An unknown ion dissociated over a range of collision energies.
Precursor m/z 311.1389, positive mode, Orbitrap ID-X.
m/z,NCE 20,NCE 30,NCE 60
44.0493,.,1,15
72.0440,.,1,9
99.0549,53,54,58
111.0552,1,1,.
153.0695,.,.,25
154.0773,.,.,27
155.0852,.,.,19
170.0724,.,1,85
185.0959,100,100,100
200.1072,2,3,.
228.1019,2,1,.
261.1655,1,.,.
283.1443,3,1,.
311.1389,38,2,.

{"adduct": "[M+H]+", "formula": "C18H18N2O3", "smiles": "CC(C(=O)Nc1cc(C)on1)c1ccc2cc(OC)ccc2c1"}
